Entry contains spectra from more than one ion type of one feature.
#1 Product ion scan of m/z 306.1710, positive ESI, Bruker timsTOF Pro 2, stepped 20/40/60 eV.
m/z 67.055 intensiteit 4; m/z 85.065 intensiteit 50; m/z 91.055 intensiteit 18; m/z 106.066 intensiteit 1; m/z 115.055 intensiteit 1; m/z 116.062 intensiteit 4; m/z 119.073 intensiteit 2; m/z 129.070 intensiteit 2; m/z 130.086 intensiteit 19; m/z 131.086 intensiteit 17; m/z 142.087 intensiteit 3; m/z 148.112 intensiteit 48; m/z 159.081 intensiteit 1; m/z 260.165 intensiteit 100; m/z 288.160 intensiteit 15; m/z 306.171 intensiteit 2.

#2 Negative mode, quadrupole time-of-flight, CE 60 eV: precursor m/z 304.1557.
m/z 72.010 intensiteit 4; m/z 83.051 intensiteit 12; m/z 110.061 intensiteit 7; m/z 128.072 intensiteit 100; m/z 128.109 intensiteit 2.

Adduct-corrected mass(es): 305.1637 from 306.1710 as [M+H]+; 305.1630 from 304.1557 as [M-H]-.
formula: C17H23NO4
fragments: from the [M+H]+ precursor, 260.165 C16H22NO2+; 148.112 C10H14N+; 130.086 C6H12NO2+; 91.055 C7H7+; 85.065 C5H9O+
smiles: CCC(CNC(=O)C1CCCCO1)(C(=O)O)c1ccccc1
